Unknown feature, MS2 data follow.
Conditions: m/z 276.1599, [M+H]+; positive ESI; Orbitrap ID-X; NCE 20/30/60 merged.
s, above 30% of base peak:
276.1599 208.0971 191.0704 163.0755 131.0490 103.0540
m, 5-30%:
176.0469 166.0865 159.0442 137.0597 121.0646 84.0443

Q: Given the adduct [M+H]+, what is the neutral mass? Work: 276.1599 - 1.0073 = 275.1526 Da.
Candidate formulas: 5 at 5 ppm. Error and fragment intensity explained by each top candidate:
C9H21N7OS -0.7 ppm, 62%
C16H21NO3 +1.7 ppm, 100%
C13H22FNO4 -2.4 ppm, 2%
C14H23F2NS +2.5 ppm, 46%
C11H22ClN5O +4.9 ppm, 17%
C16H21NO3 accounts for the largest share of fragment intensity and is selected (+1.7 ppm, RDBE 7).
MS2 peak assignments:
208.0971 C11H14NO3+, loss of C5H8
191.0704 C11H11O3+, loss of C5H11N
176.0469 C10H8O3+, loss of C6H14N
166.0865 C9H12NO2+, loss of C7H10O
163.0755 C10H11O2+, loss of C6H11NO
137.0597 C8H9O2+, loss of C8H13NO
131.0490 C9H7O+, loss of C7H15NO2
103.0540 C8H7+, loss of C8H15NO3
84.0443 C4H6NO+, loss of C12H16O2
Substructures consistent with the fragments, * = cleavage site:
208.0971 *Oc1cc(C2CNC(=O)C2)ccc1OC
84.0443 *C1CNC(=O)C1
Compound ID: Rolipram; molecular formula C16H21NO3; SMILES COc1ccc(C2CNC(=O)C2)cc1OC1CCCC1
